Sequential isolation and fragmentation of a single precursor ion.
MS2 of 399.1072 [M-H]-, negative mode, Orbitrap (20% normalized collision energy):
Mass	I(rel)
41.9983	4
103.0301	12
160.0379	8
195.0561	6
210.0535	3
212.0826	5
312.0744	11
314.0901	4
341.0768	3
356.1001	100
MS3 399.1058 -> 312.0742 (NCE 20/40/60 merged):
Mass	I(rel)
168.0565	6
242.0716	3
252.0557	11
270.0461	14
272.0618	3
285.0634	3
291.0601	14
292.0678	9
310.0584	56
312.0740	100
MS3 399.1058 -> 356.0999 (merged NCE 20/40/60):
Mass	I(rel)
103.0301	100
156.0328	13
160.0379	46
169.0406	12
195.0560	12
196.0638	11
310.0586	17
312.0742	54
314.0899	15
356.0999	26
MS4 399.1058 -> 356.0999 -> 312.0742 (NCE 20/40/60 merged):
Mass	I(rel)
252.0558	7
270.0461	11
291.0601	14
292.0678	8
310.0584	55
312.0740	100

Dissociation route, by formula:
C20H14F3N4O2- -(C3H5NO2)-> C17H9F3N3-
C20H14F3N4O2- -(CHNO)-> C19H13F3N3O- -(C2H4O)-> C17H9F3N3-
{"formula": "C20H15F3N4O2", "smiles": "CC(=O)C1=C(C)N(c2cccc(C(F)(F)F)c2)C(=O)NC1c1ccc(C#N)nc1"}
